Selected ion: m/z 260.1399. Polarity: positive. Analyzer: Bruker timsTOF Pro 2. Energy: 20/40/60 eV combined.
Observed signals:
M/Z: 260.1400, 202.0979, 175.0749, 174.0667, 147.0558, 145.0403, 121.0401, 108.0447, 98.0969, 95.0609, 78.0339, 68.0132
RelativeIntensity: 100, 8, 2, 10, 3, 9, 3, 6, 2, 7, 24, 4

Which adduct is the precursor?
[M+H]+
Give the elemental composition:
C14H17N3O2
Please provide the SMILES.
CC1CN(c2cc(=O)n3ccccc3n2)CC(C)O1
